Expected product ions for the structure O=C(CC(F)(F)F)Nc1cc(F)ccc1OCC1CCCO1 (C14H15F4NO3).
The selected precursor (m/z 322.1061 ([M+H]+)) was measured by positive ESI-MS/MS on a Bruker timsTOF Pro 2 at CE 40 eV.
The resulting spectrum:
85.065	999
67.055	547
128.051	359
111.005	113
65.039	97
152.052	33
137.021	21
Ion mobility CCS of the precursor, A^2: 162.8
